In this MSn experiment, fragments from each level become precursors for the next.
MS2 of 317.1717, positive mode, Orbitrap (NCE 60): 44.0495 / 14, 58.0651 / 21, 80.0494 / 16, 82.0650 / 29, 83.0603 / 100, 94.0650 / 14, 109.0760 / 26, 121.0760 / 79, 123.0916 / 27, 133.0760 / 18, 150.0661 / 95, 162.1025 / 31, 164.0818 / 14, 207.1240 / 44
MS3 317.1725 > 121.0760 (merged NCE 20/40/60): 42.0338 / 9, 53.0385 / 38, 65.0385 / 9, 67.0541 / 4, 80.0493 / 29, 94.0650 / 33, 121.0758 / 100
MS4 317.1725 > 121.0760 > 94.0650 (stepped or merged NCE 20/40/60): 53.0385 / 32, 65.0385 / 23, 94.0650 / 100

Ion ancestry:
C15H21N6O2+ -(C8H12N4O2)-> C7H9N2+ -(CHN)-> C6H8N+
What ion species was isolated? [M+H]+. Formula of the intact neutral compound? C15H20N6O2. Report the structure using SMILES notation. CN1CC(NC(=O)c2nc(C3CC3)no2)C(c2cncn2C)C1.
